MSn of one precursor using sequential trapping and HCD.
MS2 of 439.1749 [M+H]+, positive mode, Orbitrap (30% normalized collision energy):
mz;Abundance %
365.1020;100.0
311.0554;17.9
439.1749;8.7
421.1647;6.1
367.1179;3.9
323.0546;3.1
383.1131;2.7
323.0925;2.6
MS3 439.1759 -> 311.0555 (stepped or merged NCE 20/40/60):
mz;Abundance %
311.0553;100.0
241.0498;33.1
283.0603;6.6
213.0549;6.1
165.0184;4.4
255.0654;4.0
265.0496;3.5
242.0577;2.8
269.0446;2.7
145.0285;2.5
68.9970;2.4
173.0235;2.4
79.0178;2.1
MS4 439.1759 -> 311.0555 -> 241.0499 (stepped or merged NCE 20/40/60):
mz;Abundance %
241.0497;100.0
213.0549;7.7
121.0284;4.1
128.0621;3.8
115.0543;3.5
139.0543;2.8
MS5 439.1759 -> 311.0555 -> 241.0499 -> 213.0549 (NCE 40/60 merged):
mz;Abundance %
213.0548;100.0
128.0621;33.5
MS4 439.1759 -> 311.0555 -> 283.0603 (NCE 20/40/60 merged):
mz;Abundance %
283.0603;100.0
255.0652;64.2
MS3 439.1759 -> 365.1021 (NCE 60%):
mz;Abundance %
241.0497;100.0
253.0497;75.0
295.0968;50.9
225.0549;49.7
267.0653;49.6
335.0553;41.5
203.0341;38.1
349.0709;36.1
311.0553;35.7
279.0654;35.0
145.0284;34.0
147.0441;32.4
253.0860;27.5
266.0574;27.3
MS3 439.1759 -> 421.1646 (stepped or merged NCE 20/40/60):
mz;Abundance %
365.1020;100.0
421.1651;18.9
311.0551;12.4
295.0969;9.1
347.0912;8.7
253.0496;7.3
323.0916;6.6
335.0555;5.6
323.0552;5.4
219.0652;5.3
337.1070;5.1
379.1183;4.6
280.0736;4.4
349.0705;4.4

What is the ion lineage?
C25H27O7+ -(C8H16O)-> C17H11O6+ -(C3H2O2)-> C14H9O4+ -(CO)-> C13H9O3+
C25H27O7+ -(C8H16O)-> C17H11O6+ -(CO)-> C16H11O5+
C25H27O7+ -(C4H10O)-> C21H17O6+
C25H27O7+ -(H2O)-> C25H25O6+
FORMULA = C25H26O7
SMILES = C=C(C)C(O)Cc1c(O)cc(O)c2c(=O)c(CC=C(C)C)c(-c3ccc(O)cc3O)oc12
